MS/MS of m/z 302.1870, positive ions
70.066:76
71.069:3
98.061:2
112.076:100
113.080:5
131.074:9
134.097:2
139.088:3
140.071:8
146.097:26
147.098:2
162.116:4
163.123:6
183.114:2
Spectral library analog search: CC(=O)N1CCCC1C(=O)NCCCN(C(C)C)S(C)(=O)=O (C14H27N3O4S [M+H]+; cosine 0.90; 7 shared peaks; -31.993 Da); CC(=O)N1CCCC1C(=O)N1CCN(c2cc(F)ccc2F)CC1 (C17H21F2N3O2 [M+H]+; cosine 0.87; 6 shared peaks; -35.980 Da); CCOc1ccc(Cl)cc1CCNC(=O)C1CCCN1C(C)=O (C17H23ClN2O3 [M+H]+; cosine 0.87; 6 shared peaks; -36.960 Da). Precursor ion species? [M+H]+. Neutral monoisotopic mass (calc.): 301.1790. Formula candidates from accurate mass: C9H25ClFN7O (+1.4 ppm), C8H25FN7O2P (+1.9 ppm), C17H23N3O2 (+2.3 ppm); 15 CHNOPSFCl formulas within 10 ppm. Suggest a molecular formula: C17H23N3O2. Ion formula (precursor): C17H24N3O2+. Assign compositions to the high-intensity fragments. 146.097 C10H12N+; 140.071 C7H10NO2+; 131.074 C9H9N+; 112.076 C6H10NO+; 70.066 C4H8N+. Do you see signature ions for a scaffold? 70.066 = pyrrolinium (proline/pyrrolidine immonium). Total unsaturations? 8. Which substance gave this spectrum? 1-[2-(1-methyl-2,3,4,5-tetrahydro-1H-1,4-benzodiazepine-4-carbonyl)pyrrolidin-1-yl]ethan-1-one. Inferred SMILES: CC(=O)N1CCCC1C(=O)N1CCN(C)c2ccccc2C1. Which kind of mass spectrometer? Bruker timsTOF Pro 2. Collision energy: 40 eV. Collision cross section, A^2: 165.7.
